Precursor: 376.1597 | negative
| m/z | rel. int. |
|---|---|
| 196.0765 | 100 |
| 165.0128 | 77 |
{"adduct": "[M+Cl]-", "formula": "C20H24FN3O", "smiles": "C1(=O)c2ccccc2NC(c2cccc(F)c2)N1CCN(CC)CC", "instrument": "Orbitrap ID-X", "collision_energy": "NCE 60"}
